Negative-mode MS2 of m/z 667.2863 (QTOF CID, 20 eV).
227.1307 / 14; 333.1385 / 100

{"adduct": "[2M-H]-", "formula": "C16H22N4O2S", "precursor_ion": "C32H43N8O4S2-", "smiles": "CS(=O)(=O)CCN1CCCC(c2n[nH]c(-c3ccccc3)n2)C1"}
